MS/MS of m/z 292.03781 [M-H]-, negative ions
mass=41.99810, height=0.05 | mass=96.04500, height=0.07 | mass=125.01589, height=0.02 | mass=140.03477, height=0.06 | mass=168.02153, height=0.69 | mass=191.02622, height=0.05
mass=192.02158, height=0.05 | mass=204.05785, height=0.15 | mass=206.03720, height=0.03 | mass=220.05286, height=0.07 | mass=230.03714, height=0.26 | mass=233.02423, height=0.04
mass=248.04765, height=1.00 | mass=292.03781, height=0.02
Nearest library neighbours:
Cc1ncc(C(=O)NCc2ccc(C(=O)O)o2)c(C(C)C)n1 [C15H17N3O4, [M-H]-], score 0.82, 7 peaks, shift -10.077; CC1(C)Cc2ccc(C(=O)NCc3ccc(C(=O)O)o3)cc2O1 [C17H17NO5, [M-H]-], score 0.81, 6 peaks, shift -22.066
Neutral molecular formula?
C14H12ClNO4
DBE:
9
SMILES:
c1(CNC(=O)c2ccc(Cl)cc2C)ccc(C(=O)O)o1
What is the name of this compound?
5-{[(4-chloro-2-methylphenyl)formamido]methyl}furan-2-carboxylic acid
Instrument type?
Orbitrap ID-X
CE:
20% (normalized)
